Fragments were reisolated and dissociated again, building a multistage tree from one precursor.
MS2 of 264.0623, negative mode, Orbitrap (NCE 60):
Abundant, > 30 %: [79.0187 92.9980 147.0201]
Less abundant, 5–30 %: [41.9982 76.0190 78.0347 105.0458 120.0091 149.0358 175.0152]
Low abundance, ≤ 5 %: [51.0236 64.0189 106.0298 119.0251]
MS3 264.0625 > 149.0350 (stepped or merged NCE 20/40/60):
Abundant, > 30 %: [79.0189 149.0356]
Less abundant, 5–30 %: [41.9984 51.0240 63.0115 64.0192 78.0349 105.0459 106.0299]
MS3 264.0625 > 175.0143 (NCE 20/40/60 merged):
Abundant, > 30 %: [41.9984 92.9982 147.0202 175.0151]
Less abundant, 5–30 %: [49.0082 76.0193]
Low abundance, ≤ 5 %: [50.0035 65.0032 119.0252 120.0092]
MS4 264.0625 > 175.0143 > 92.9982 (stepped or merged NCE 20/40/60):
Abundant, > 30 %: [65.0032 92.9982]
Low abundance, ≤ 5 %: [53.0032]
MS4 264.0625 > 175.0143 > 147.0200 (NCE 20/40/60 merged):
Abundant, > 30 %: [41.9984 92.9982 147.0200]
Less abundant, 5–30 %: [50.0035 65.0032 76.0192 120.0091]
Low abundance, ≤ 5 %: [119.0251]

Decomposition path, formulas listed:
C11H10N3O5- -(C4H5NO3)-> C7H5N2O2-
C11H10N3O5- -(C3H7NO2)-> C8H3N2O3- -(CO)-> C7H3N2O2-
{"adduct": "[M-H]-", "formula": "C11H11N3O5", "smiles": "Cc1oc2nc[nH]c(=O)c2c1C(=O)NC(C)C(=O)O"}
